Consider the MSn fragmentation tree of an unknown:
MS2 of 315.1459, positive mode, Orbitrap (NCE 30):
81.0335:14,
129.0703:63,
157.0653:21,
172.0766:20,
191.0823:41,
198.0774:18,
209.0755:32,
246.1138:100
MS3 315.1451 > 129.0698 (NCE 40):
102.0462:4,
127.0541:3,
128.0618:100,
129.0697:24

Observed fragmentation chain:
C16H19N4O3+ -(C6H10N4O3)-> C10H9+
Question: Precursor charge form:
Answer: [M+H]+
Question: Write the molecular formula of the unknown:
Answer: C16H18N4O3
Question: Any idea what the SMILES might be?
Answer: O=C(O)C1CN(C(=O)CCn2ccnn2)CC1c1ccccc1
